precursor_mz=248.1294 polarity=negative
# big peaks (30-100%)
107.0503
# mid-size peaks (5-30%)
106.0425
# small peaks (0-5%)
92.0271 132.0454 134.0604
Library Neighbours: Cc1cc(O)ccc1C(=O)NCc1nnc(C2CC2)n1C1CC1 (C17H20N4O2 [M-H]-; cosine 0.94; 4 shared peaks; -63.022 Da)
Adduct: [M-H]-
Formula: C14H19NO3
Fragments: 132.0454 C8H6NO-, 107.0503 C7H7O-, 106.0425 C7H6O-
Rdbe: 6
Smiles: Cc1cc(O)ccc1C(=O)NC1CCCC1CO
Instrument: Bruker timsTOF Pro 2
Collision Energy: 40 eV
Ccs: 178.9
